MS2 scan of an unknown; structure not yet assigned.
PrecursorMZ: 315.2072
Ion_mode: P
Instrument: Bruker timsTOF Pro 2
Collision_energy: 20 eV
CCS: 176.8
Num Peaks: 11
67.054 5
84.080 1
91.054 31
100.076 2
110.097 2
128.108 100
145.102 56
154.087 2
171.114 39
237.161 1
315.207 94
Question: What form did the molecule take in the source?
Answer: [M+H]+
Question: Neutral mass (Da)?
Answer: 314.1994
Question: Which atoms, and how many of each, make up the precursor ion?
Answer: C19H27N2O2+
Question: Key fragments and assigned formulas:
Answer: 171.114 C8H15N2O2+, 145.102 C11H13+, 128.108 C7H14NO+, 91.054 C7H7+, 67.054 C5H7+
Question: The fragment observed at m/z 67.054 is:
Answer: C5H7+
Question: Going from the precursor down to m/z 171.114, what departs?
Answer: C11H12
Question: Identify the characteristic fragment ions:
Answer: 91.054 = benzyl/tropylium
Question: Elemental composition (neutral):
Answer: C19H26N2O2
Question: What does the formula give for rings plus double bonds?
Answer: 8
Question: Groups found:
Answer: urea, benzene ring, morpholine
Question: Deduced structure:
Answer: O=C(NC(c1ccccc1)C1CCC1)N1CCOC2(CCC2)C1
